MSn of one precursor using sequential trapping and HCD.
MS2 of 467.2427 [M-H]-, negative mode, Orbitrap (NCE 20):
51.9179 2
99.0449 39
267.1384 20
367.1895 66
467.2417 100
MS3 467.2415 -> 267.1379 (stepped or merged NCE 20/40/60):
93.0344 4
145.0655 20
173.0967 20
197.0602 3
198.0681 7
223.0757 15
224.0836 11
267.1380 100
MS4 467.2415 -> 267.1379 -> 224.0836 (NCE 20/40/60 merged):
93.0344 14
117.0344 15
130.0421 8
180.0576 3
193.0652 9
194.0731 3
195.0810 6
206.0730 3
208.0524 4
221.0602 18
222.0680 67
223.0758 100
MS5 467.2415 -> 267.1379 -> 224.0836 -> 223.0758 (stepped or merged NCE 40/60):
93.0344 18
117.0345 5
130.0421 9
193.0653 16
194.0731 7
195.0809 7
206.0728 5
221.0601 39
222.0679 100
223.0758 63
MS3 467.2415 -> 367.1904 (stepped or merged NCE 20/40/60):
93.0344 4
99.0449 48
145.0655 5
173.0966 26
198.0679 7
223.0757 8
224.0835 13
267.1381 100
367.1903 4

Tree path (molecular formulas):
C28H35O6- -(C10H16O4)-> C18H19O2- -(C3H7)-> C15H12O2- -(H)-> C15H11O2-
C28H35O6- -(C5H8O2)-> C23H27O4-
Question: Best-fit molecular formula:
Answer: C28H36O6
Question: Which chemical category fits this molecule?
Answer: Benzene and substituted derivatives / Diphenylmethanes
Question: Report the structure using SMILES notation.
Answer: CCC(C)(Oc1ccc(C2(c3ccc(OC(C)(CC)C(=O)O)cc3)CCCCC2)cc1)C(=O)O
Question: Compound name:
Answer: clinofibrate
